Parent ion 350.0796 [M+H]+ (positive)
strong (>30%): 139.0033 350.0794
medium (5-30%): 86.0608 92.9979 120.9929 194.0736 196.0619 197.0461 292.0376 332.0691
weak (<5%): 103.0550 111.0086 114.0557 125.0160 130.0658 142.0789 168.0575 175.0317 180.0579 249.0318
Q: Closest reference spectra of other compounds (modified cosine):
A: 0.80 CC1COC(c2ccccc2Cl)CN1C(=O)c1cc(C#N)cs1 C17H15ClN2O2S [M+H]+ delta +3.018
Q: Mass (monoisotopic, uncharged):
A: 349.0717
Q: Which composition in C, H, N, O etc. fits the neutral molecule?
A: C17H16ClNO5
Q: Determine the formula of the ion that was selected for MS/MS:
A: C17H17ClNO5+
Q: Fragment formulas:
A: 332.0691 C17H15ClNO4+, 292.0376 C14H11ClNO4+, 194.0736 C11H13ClN+, 139.0033 C6H3O4+, 92.9979 C5HO2+
Q: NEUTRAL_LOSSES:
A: H2O (water) to 332.0691
Q: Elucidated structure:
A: CC1COC(c2cccc(Cl)c2)CN1C(=O)c1cc(C(=O)O)co1
Q: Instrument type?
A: Bruker timsTOF Pro 2
Q: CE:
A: 20/40/60 eV combined
Q: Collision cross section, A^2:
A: 172.3
